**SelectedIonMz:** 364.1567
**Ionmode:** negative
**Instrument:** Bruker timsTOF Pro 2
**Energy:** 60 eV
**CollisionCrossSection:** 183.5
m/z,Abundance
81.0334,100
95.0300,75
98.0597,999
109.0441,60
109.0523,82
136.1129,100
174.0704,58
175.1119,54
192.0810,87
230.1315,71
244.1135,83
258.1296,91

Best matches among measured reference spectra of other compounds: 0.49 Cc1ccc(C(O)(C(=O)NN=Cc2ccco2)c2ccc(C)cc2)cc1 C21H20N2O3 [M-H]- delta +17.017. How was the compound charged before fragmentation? [M+HCOO]-. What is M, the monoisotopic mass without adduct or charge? 319.1584. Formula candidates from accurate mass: C9H24F2N5O3P (0.0 ppm), C18H22FNO3 (+0.4 ppm), C11H25N7S2 (-8.7 ppm); 27 CHNOPSFCl formulas within 10 ppm. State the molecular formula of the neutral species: C18H22FNO3. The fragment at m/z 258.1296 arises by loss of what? C3H6O4. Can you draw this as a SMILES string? O1CC(CC(=O)NC2(C(C)(C)c3ccc(F)cc3)CC2)CC1=O.
